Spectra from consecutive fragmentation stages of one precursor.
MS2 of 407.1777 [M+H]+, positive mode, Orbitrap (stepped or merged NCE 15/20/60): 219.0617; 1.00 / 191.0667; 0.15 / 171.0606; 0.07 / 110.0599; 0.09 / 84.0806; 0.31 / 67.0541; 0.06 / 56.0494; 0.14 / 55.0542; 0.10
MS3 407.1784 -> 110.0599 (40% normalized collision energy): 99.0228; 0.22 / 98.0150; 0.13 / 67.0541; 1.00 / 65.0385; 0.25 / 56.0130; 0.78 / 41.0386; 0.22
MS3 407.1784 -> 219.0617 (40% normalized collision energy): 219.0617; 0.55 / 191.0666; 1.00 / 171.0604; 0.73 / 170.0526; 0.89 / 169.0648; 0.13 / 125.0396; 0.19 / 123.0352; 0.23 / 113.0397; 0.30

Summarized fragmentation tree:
C21H25F2N2O4+ -(C15H17F2NO3)-> C6H8NO+
C21H25F2N2O4+ -(C8H16N2O3)-> C13H9F2O+
Identify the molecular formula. C21H24F2N2O4. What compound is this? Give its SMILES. O=C(NCc1ccc(Oc2ccccc2F)c(F)c1)N1CCC(OCCO)CC1.
